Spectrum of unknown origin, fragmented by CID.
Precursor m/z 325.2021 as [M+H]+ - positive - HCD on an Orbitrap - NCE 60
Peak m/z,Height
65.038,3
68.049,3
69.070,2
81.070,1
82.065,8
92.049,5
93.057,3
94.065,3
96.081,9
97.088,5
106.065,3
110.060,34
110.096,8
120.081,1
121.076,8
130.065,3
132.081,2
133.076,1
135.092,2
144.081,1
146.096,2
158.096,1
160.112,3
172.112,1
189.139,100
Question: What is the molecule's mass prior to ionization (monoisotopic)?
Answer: 324.1950
Question: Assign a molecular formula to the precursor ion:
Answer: C19H25N4O+
Question: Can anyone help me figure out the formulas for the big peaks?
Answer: 189.139 C12H17N2+, 110.060 C6H8NO+, 96.081 C6H10N+
Question: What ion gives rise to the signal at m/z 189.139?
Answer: C12H17N2+
Question: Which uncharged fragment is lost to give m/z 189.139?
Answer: C7H8N2O
Question: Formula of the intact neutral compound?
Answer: C19H24N4O
Question: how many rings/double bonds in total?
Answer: 10
Question: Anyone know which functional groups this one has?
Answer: tertiary amine, pyridine, piperidine
Question: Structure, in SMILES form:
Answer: c1ccc(CN2CCC(COc3ccc(C4CC4)nn3)CC2)nc1
